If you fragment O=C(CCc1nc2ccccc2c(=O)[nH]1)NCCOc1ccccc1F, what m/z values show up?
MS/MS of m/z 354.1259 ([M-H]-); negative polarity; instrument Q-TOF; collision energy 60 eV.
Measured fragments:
S, over 30%: [111.0255 [C6H4FO-]]
M, 5 to 30%: [91.0188 [C6H3O-] 116.0380 [C7H4N2-] 144.0331 [C8H4N2O-] 171.0570 [C10H7N2O-]]
W, up to 5%: [196.0518 [C11H6N3O-]]
Collision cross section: 183.8
